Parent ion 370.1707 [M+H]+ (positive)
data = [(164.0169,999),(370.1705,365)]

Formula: C19H23N5OS
Which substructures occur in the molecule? secondary amine, piperidine, furan, thiazole, pyrimidine
What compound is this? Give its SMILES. c1nc(CC)cc(N2CCCC(NCc3cnc(-c4ccco4)s3)C2)n1
MS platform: Bruker timsTOF Pro 2
Collision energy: 20 eV
